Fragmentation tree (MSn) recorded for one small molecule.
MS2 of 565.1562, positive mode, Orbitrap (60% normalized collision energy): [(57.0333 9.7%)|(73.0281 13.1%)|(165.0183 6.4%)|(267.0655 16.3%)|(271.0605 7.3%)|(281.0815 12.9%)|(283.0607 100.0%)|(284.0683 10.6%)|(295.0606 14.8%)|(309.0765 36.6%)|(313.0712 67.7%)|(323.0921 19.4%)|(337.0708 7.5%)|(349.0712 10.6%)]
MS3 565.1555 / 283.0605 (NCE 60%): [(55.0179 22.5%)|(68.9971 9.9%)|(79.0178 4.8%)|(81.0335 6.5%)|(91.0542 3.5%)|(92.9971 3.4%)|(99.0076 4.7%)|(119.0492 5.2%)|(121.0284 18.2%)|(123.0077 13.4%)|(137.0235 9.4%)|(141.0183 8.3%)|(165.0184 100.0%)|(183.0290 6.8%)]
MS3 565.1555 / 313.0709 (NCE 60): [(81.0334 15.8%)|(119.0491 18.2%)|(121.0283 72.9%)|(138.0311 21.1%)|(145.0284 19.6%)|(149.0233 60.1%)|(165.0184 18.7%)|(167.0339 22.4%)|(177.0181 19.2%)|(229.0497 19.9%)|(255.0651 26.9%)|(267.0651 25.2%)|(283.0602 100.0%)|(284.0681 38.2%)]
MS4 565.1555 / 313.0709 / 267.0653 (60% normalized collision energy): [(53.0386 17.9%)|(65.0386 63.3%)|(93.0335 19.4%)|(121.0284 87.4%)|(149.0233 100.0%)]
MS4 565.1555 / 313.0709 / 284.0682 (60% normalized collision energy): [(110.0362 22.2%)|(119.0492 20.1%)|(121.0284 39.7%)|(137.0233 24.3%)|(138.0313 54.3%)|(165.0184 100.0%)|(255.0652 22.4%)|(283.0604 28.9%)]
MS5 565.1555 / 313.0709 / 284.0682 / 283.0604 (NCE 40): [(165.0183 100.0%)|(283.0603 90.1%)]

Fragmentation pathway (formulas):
C26H29O14+, minus C10H18O9 gives C16H11O5+
C26H29O14+, minus C9H16O8 gives C17H13O6+, minus CH2O2 gives C16H11O4+
C26H29O14+, minus C9H16O8 gives C17H13O6+, minus CHO gives C16H12O5+, minus H gives C16H11O5+
1. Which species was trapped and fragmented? [M+H]+
2. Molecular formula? C26H28O14
3. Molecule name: Isovitexin 2''-O-arabinoside
4. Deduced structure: O=c1cc(-c2ccc(O)cc2)oc2cc(O)c(C3OC(CO)C(O)C(O)C3OC3OCC(O)C(O)C3O)c(O)c12
